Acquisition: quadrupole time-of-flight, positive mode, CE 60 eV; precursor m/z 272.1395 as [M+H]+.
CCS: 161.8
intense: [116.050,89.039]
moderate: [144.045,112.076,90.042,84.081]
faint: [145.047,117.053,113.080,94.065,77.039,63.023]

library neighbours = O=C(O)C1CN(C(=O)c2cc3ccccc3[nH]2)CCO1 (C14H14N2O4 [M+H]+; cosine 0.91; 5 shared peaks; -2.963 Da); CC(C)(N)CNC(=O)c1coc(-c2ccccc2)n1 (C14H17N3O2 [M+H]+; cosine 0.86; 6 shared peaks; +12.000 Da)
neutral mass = 271.1321
formula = C15H17N3O2
precursor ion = C15H18N3O2+
diagnostic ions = 84.081 = tetrahydropyridinium (piperidine type)
smiles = NC(=O)C1CCN(C(=O)c2cc3ccccc3[nH]2)CC1
